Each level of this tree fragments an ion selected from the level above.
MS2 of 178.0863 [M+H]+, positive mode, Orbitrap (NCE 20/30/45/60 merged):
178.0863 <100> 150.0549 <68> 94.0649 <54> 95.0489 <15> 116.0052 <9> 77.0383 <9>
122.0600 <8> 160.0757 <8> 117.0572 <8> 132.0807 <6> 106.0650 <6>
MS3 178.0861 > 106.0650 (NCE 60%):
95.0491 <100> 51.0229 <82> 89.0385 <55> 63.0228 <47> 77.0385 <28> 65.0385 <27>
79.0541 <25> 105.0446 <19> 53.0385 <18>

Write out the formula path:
C10H12NO2+ -(C3H4O2)-> C7H8N+
{"formula": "C10H11NO2", "smiles": "O=C(O)c1cccc2c1CCCN2"}
